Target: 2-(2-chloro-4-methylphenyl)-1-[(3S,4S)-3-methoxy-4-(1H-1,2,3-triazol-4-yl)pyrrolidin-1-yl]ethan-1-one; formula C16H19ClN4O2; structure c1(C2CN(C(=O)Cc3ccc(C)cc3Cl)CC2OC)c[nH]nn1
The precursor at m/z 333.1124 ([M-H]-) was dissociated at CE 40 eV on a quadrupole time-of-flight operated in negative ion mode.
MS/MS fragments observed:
{"mz": [107.049,108.056,135.067,167.094], "h": [0.04,0.06,0.16,1.00]}
CCS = 187.7
